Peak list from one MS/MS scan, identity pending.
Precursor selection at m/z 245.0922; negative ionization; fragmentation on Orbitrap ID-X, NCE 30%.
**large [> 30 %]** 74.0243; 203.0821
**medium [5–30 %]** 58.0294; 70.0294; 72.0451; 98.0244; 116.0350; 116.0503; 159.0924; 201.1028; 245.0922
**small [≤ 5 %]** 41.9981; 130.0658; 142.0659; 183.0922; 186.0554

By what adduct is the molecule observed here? [M-H]-
Determine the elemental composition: C13H14N2O3
What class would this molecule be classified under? Amino acids, peptides, and analogues
Molecular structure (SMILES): CC(=O)NC(Cc1c[nH]c2ccccc12)C(=O)O
Substance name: N-Acetyl-DL-tryptophan
